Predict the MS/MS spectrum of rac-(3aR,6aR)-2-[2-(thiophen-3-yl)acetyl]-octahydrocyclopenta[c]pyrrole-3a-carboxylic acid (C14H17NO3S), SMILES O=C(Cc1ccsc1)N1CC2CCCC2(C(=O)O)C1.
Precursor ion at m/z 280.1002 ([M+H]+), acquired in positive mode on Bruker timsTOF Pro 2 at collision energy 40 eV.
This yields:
234.096:3 156.103:5 138.092:13 110.097:100 97.011:79 93.071:6 91.055:2 81.071:11
CCS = 162.9
